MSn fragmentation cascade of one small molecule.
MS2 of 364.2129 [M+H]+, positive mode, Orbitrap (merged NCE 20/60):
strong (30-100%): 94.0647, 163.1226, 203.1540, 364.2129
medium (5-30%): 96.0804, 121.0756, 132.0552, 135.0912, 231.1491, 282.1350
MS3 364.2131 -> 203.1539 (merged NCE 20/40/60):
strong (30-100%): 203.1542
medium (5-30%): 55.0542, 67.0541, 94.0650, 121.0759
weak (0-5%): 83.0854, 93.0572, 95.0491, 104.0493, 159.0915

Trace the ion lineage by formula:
C21H26N5O+ -(C8H7N3O)-> C13H19N2+
Give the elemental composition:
C21H25N5O
Identify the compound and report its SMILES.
c12ccc(NC(=O)C3CCn4c(cnc4C4CCCCC4)C3)cc1cn[nH]2
